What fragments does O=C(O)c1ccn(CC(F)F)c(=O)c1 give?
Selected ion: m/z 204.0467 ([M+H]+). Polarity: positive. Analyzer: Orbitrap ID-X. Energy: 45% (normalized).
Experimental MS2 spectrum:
204.0464,23.8 [C8H8F2NO3+]  184.0402,71.2 [C8H7FNO3+]  164.0339,100.0 [C8H6NO3+]  156.0450,9.4 [C7H7FNO2+]  154.0494,16.1 [C7H8NO3+]  140.0338,86.0 [C6H6NO3+]  138.0347,13.0 [C7H5FNO+]  120.0440,12.1 [C7H6NO+]  114.0346,24.6  110.0597,22.1 [C6H8NO+]  108.0440,21.8 [C6H6NO+]  92.0491,13.6 [C6H6N+]  80.0491,17.0 [C5H6N+]  66.0335,21.5 [C4H4N+]  65.0383,10.6  65.0194,12.0 [C2H3F2+]
